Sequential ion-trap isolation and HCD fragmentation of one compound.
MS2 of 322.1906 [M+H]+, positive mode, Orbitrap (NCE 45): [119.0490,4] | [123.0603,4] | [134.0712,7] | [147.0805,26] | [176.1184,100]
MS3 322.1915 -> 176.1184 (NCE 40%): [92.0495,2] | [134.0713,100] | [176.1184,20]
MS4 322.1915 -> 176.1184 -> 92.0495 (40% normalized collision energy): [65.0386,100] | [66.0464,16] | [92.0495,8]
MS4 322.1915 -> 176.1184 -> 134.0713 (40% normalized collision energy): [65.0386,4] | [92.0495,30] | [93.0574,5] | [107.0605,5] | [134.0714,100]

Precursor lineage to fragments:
C20H24N3O+ -(C10H10O)-> C10H14N3+ -(C4H8N2)-> C6H6N+
C20H24N3O+ -(C10H10O)-> C10H14N3+ -(C3H6)-> C7H8N3+
1. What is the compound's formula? C20H23N3O
2. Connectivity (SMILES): c1cc(CC=C)c(O)c(CNc2nc3ccccc3n2CCC)c1
